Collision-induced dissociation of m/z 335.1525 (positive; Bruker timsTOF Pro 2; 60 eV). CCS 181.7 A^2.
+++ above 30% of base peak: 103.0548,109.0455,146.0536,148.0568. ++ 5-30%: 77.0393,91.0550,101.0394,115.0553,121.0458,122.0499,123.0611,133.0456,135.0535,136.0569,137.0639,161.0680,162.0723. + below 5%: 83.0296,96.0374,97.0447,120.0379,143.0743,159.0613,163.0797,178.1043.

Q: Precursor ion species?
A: [M+H]+
Q: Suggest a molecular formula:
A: C16H19FN4O3
Q: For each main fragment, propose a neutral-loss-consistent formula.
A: 148.0568 C9H7FN+, 136.0569 C8H7FN+, 123.0611 C8H8F+, 121.0458 C8H6F+, 109.0455 C7H6F+
Q: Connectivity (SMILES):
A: Cc1nonc1CNC(=O)N1CC(C)OC(c2ccc(F)cc2)C1
